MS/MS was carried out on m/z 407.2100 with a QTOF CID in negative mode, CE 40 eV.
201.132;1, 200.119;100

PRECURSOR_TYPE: [M+HCOO]-. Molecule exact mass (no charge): 362.2107. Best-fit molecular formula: C22H26N4O. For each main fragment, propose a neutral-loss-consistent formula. 200.119 C12H14N3-. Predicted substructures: urea; benzene ring; piperidine; imidazole. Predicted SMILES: [nH]1c(C2CCN(C(=O)NC(C)c3ccccc3C)CC2)nc2ccccc12.
